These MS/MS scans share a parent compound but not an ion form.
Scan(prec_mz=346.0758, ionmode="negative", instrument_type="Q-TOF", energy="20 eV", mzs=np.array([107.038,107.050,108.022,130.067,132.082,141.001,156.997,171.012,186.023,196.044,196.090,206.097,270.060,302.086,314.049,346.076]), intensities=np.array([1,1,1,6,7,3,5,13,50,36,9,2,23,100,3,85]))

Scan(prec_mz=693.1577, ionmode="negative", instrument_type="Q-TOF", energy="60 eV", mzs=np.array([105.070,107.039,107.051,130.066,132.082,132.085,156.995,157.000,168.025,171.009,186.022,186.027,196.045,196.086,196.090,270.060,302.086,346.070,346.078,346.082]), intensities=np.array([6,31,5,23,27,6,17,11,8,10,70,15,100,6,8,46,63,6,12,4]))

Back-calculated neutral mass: 347.0831 from 346.0758 as [M-H]-, 347.0825 from 693.1577 as [2M-H]-.
formula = C17H17NO5S
fragments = from the [M-H]- precursor, 302.086 C16H16NO3S-; 270.060 C15H12NO2S-; 196.044 C9H10NO2S-; 186.023 C7H8NO3S-; 171.012 C7H7O3S-
name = 3-[({bicyclo[4.2.0]octa-1,3,5-trien-7-yl}methyl)sulfamoyl]-4-methoxybenzoic acid
smiles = COc1ccc(C(=O)O)cc1S(=O)(=O)NCC1Cc2ccccc21
